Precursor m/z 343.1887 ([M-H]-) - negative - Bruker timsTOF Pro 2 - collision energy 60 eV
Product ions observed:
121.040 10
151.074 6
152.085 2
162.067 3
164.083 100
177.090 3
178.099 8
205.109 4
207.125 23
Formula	C17H24N6O2
Smiles	Cc1c(CC(=O)N2CCC(c3cc(O)nc(N(C)C)n3)C2)cnn1C
